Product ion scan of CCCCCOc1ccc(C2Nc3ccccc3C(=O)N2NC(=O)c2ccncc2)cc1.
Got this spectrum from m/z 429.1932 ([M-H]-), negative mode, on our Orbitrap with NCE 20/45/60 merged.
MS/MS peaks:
mass = [41.9980, 118.0293, 121.0401, 136.0509, 145.0400, 162.0301, 222.0554, 223.0630, 236.0582, 237.0659, 265.0721, 429.1932]
rel = [22, 24, 14, 14, 34, 20, 26, 15, 14, 11, 11, 100]
